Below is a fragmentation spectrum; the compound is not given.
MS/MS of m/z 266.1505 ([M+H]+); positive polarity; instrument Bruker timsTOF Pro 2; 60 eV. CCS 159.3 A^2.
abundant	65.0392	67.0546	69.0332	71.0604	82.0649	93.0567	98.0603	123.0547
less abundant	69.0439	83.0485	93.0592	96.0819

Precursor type [M+H]+; M(neutral) = 266.1505 - 1.0073 = 265.1432 Da.
formula_candidates=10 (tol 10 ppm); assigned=C13H19N3O3; error=+2.2 ppm; rdbe=6
Identify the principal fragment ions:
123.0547 C6H7N2O+, loss of C7H13NO2
98.0603 C5H8NO+, loss of C8H12N2O2
96.0819 C6H10N+, loss of C7H10N2O3
93.0592 C6H7N+, loss of C7H13N2O3
82.0649 C5H8N+, loss of C8H12N2O3
69.0439 C3H5N2+, loss of C10H15NO3
69.0332 C4H5O+, loss of C9H15N3O2
67.0546 C5H7+, loss of C8H13N3O3
65.0392 C5H5+, loss of C8H15N3O3
What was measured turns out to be CCC1(C(=O)N(C)Cc2noc(C3CC3)n2)COC1, i.e. C13H19N3O3.
